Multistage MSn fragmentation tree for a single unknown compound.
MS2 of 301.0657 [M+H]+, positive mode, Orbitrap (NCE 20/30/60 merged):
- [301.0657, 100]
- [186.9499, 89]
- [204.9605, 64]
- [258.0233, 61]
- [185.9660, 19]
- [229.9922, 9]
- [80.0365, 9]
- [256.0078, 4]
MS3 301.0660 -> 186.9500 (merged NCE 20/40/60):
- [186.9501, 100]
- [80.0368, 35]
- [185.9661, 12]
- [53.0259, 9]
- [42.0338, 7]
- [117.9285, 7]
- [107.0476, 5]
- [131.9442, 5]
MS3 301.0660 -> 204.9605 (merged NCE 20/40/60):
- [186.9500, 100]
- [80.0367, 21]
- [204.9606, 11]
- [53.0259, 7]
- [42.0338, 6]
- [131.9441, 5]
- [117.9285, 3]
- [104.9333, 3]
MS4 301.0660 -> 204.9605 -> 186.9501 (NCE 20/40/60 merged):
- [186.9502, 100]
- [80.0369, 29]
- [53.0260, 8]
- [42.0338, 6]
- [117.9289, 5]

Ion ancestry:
C11H18BrN4O+ -(C6H14N2)-> C5H4BrN2O+
FORMULA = C11H17BrN4O
NAME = (4-bromo-1-methyl-1H-pyrazol-3-yl)(4-ethylpiperazin-1-yl)methanone
SMILES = c1(Br)cn(C)nc1C(=O)N1CCN(CC)CC1
